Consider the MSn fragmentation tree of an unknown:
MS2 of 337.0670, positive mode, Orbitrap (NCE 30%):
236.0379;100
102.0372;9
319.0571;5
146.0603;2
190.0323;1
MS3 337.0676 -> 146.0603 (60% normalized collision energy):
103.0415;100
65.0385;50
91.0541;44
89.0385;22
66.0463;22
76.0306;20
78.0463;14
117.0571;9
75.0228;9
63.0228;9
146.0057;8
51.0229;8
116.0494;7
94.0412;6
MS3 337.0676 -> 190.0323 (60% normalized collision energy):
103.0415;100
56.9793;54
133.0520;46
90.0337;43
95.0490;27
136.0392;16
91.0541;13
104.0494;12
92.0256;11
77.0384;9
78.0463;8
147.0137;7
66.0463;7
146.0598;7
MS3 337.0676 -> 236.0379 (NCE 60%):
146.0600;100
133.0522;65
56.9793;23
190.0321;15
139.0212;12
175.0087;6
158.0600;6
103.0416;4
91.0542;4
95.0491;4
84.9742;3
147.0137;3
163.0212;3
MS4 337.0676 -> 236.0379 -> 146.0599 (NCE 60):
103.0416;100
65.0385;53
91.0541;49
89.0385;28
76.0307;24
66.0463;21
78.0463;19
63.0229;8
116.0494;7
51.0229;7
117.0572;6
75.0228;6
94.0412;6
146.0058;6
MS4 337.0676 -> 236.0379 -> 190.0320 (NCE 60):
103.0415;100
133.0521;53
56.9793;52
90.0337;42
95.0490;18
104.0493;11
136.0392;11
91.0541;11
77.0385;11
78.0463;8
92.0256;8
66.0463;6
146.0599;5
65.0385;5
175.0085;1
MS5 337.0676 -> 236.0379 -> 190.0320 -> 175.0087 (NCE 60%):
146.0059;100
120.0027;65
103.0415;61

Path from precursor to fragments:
C15H17N2O3S2+ -(C5H9NO2S)-> C10H8NOS+
ADDUCT	[M+H]+
FORMULA	C15H16N2O3S2
SMILES	COc1ccc(-c2nc(C(=O)N3CC[S+]([O-])CC3)cs2)cc1
